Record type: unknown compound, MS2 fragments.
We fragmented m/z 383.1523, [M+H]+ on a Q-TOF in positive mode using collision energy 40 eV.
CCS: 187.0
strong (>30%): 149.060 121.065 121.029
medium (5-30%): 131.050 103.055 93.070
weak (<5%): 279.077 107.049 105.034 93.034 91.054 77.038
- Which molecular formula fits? C20H19FN4O3
- What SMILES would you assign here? CCOc1ccccc1C(=O)N1CCCC1c1nc(-c2ccc(F)cn2)no1
